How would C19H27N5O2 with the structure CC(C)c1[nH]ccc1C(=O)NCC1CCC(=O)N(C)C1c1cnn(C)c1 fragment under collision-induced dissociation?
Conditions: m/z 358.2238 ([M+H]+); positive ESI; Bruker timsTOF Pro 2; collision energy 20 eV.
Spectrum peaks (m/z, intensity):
133.076:0.10 [C8H9N2+] | 136.076:0.20 [C8H10NO+] | 175.087:0.05 [C10H11N2O+] | 194.129:0.53 [C10H16N3O+] | 206.129:1.00 [C11H16N3O+] | 223.155:0.03 [C11H19N4O+]
